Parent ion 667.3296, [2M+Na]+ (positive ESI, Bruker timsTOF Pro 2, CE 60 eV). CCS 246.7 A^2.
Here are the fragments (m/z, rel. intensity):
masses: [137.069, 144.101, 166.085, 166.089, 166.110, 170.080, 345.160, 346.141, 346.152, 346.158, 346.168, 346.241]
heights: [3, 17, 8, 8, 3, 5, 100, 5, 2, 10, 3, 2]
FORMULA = C17H23FN2O3
GROUPS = ester; methoxy; urea; benzene ring; piperidine; aryl fluoride
SMILES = COC(=O)C1CCN(C(=O)NC(C)c2ccc(C)c(F)c2)CC1
